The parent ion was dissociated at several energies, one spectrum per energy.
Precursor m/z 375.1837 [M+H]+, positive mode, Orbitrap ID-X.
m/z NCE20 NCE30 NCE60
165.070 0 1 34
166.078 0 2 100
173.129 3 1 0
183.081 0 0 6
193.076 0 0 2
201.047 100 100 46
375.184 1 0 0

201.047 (C13H10Cl+) rules the low-energy spectrum, and 166.078 (C13H10+) rules the high-energy one.
Question: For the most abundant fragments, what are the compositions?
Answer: 201.047 C13H10Cl+, 166.078 C13H10+, 165.070 C13H9+
Question: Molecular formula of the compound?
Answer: C21H27ClN2O2
Question: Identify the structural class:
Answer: Benzenoids > Benzene and substituted derivatives > Diphenylmethanes
Question: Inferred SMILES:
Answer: C(COCCO)N1CCN(C(c2ccccc2)c2ccc(Cl)cc2)CC1
Question: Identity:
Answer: hydroxyzine
